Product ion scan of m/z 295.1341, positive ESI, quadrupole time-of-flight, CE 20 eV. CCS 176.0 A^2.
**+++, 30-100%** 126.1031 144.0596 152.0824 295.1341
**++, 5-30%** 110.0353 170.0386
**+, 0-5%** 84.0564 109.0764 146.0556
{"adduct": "[M+H]+", "neutral_mass": "294.1263", "formula": "C12H18N6OS", "smiles": "CCCc1nnc(NC(=O)Nc2cnn(CCC)c2)s1"}
